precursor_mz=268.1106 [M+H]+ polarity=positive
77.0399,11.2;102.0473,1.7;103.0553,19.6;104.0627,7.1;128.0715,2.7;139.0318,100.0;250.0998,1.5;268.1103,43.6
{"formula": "C14H18ClNO2", "precursor_ion": "C14H19ClNO2+", "fragments": "139.0318 C8H8Cl+, 104.0627 C8H8+, 103.0553 C8H7+, 77.0399 C6H5+", "smiles": "N1(Cc2cccc(Cl)c2C)CCCC(C(=O)O)C1", "instrument": "Bruker timsTOF Pro 2", "collision_energy": "stepped 20/40/60 eV"}
